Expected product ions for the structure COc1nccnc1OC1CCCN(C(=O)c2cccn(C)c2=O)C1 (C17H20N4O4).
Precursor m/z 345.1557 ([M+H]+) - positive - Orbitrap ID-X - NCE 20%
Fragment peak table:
• 219.113 / 1000
• 165.066 / 303
• 154.050 / 247
• 136.040 / 35
